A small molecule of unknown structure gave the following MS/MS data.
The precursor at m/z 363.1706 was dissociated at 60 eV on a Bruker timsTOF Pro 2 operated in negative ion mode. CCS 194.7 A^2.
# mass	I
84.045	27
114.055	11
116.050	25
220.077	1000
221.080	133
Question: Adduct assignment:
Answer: [M-H]-
Question: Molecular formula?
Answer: C22H24N2O3
Question: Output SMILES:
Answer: COc1ccc(C(CNC(=O)C2CCOC2)c2c[nH]c3ccccc23)cc1
